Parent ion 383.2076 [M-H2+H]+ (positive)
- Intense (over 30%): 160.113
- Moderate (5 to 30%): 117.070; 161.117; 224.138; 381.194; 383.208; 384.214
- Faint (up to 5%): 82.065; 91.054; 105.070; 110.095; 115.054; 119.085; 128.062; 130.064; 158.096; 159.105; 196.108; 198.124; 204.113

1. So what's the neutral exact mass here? 384.2161
2. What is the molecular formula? C21H28N4O3
3. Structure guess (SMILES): CC(C(=O)N1CCC(C2(C)NC(=O)NC2=O)CC1)N1CCc2ccccc2C1
4. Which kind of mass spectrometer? Bruker timsTOF Pro 2
5. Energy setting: stepped 20/40/60 eV
6. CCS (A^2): 191.8
